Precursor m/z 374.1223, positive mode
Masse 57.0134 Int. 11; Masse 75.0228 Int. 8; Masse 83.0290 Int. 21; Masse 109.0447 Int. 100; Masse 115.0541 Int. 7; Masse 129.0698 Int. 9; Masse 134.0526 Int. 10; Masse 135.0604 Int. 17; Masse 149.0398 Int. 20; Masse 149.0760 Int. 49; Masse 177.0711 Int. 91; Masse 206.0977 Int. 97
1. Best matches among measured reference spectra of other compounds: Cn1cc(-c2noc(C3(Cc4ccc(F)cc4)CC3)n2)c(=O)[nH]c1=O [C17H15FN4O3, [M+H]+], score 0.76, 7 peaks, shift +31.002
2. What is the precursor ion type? [M+H]+
3. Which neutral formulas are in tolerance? C18H14F3N5O (-0.1 ppm), C20H20FNO3S (+0.6 ppm), C12H24FN3O5S2 (+2.4 ppm), C13H24ClNO9 (+2.9 ppm), C19H19NO7 (-3.0 ppm); 54 CHNOPSFCl formulas within 5 ppm
4. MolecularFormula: C20H20FNO3S
5. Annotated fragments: 206.0977 C12H13FNO+, 177.0711 C11H10FO+, 109.0447 C7H6F+
6. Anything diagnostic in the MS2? 109.0447 = fluorobenzyl
7. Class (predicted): Organoheterocyclic compounds > Thienopyridines
8. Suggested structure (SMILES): CC(=O)Oc1cc2c(s1)CCN(C(C(=O)C1CC1)c1ccccc1F)C2
9. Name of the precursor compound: Prasugrel
10. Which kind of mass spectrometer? Orbitrap ID-X, MSn scans merged into one pseudo-MS2
11. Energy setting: NCE 20/30/40/60 merged
